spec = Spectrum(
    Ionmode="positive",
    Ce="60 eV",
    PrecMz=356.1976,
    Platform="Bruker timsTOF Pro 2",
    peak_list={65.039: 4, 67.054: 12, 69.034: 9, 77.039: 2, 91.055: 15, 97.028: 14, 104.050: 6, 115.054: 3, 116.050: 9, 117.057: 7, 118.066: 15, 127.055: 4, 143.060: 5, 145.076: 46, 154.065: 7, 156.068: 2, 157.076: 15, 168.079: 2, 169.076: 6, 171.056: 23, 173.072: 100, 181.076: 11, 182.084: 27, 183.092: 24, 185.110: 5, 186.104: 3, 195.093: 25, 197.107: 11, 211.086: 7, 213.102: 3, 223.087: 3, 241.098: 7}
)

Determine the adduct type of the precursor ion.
[M+H]+
Product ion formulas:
182.084 C12H10N2+, 173.072 C10H9N2O+, 145.076 C9H9N2+
What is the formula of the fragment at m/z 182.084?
C12H10N2+
Fragment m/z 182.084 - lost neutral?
C8H16NO3
Assigned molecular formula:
C20H25N3O3
What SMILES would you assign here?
CN(CC1CC(O)C1)C(=O)C1CCOC1c1nccn1-c1ccccc1
Identity:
(2R,3R)-N-[(3-hydroxycyclobutyl)methyl]-N-methyl-2-(1-phenyl-1H-imidazol-2-yl)oxolane-3-carboxamide
